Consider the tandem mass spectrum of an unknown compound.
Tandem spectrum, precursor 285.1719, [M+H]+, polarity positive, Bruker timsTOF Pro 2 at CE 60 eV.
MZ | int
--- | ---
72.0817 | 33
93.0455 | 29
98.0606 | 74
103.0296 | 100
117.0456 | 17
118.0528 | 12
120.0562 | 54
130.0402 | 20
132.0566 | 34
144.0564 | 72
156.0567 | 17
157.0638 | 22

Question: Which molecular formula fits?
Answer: C16H20N4O
Question: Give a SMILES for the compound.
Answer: N#Cc1ccc(NC2CCC(C(=O)N3CCCC3)C2)cn1
